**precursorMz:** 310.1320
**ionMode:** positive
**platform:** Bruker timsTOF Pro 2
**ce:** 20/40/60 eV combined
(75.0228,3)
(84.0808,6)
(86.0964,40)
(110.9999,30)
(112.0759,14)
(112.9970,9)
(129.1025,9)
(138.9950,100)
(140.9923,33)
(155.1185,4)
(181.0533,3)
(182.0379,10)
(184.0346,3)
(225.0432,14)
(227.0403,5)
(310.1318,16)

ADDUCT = [M+NH4]+
FORMULA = C15H17ClN2O2
NAME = N-(4-chloro-2-ethoxyphenyl)-1-cyanocyclopentane-1-carboxamide
SMILES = CCOc1cc(Cl)ccc1NC(=O)C1(C#N)CCCC1
